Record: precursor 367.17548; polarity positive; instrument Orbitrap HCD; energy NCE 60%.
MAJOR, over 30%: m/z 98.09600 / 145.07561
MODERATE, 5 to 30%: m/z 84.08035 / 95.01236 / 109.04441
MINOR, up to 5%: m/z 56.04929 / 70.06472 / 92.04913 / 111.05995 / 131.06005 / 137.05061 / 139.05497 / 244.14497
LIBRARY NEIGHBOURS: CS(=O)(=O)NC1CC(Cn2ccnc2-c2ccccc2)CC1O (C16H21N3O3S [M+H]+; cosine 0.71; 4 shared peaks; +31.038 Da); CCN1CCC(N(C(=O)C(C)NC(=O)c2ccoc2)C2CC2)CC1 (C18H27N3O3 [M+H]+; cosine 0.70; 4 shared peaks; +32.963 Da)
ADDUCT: [M+H]+
FORMULA: C20H22N4O3
FRAGMENTS: 145.07561 C9H9N2+; 98.09600 C6H12N+; 95.01236 C5H3O2+; 84.08035 C5H10N+
DIAGNOSTIC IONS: 84.08035 = tetrahydropyridinium (piperidine type)
RDBE: 12
GROUPS: amide, benzene ring, piperidine, furan, imidazole
SMILES: C1CCN(C(=O)Cn2c(CNC(=O)c3ccco3)nc3ccccc32)CC1
